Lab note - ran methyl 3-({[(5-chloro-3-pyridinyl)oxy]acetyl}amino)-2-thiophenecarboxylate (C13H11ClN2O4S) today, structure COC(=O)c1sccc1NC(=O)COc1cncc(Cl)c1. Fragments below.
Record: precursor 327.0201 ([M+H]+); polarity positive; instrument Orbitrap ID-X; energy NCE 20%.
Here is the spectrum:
          MZ        Abund
-------------------------
     126.001            3
     138.001            4
     156.011            6
     167.004            2
     170.027            4
     188.928            2
     198.022           32
     251.004            3
     276.983            3
     294.994          100
     327.020           47
